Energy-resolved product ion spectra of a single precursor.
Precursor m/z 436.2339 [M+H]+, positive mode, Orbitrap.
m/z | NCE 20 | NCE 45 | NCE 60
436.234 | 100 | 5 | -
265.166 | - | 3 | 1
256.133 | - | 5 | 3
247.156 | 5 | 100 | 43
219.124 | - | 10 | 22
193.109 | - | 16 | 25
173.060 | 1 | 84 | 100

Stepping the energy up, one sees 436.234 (C24H30N5O3+) lose its lead to 173.060 (C11H9O2+).
Fragments: 247.156 C13H19N4O+, 219.124 C11H15N4O+, 193.109 C9H13N4O+, 173.060 C11H9O2+
Formula: C24H29N5O3
Smiles: C1CC(NC(=O)c2coc3ccc(CC)cc23)CN(c2cc(N3CCOCC3)ncn2)C1
